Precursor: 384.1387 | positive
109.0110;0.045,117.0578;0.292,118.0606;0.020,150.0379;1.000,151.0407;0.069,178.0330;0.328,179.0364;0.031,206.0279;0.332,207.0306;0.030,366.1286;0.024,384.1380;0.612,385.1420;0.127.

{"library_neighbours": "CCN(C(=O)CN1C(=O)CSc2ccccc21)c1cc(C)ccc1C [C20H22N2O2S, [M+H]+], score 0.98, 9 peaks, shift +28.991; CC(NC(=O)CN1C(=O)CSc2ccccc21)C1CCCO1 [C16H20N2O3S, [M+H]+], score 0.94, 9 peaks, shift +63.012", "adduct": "[M+H]+", "formula": "C20H21N3O3S", "fragments": "206.0279 C10H8NO2S+, 178.0330 C9H8NOS+, 150.0379 C8H8NS+, 117.0578 C8H7N+, 109.0110 C6H5S+", "rdbe": "12", "smiles": "O=C(CN1C(=O)CSc2ccccc21)Nc1ccccc1N1CCOCC1", "name": "N-[2-(morpholin-4-yl)phenyl]-2-(3-oxo-3,4-dihydro-2H-1,4-benzothiazin-4-yl)acetamide", "instrument": "Bruker timsTOF Pro 2", "collision_energy": "stepped 20/40/60 eV", "ccs": "184.3"}
